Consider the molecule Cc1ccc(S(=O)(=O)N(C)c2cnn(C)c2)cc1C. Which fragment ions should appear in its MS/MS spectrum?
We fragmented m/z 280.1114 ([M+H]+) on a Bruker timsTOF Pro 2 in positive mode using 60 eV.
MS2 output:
Low: 68.049	81.045 [C4H5N2+]	82.052 [C4H6N2+]	111.069. Mid: 77.038 [C6H5+]	79.054	93.045 [C5H5N2+]	96.056 [C4H6N3+]	103.054 [C8H7+]	105.070 [C8H9+]. High: 69.044 [C3H5N2+]	83.060 [C4H7N2+]	110.071 [C5H8N3+].
Ion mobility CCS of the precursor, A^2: 168.2
